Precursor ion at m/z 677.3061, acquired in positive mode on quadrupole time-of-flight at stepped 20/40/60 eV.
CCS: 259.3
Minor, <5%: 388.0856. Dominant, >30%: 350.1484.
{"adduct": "[2M+Na]+", "formula": "C18H21N3O3", "fragments": "350.1484 C18H21N3NaO3+"}
